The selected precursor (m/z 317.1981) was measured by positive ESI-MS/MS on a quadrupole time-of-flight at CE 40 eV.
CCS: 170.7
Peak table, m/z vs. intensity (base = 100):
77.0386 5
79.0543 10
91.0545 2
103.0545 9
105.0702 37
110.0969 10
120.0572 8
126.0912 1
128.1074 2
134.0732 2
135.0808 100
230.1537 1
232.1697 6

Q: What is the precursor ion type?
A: [M+H]+
Q: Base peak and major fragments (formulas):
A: 135.0808 C9H11O+, 110.0969 C7H12N+, 105.0702 C8H9+, 103.0545 C8H7+, 79.0543 C6H7+
Q: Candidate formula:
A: C17H24N4O2
Q: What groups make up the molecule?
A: alcohol; methoxy; tertiary amine; benzene ring; piperidine
Q: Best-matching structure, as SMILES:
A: c1cc(OC)ccc1CCN1CCCC(O)(Cn2ccnn2)C1
Q: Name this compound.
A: 1-[2-(4-methoxyphenyl)ethyl]-3-[(1H-1,2,3-triazol-1-yl)methyl]piperidin-3-ol
